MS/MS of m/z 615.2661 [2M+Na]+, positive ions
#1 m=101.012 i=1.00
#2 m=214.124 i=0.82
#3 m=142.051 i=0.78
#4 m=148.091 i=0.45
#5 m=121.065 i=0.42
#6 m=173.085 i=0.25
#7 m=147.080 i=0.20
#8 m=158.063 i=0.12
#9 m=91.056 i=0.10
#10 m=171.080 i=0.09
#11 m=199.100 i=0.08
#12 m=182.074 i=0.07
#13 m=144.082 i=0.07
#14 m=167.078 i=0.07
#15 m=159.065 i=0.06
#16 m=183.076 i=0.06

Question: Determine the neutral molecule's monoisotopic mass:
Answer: 296.1386
Question: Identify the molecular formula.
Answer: C15H16N6O
Question: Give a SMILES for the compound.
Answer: COc1ccccc1CN(c1ccc2nnnn2n1)C1CC1
Question: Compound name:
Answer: N-cyclopropyl-N-[(2-methoxyphenyl)methyl]-[1,2,3,4]tetrazolo[1,5-b]pyridazin-6-amine
Question: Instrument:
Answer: Bruker timsTOF Pro 2
Question: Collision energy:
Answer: 60 eV
Question: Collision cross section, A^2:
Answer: 231.6
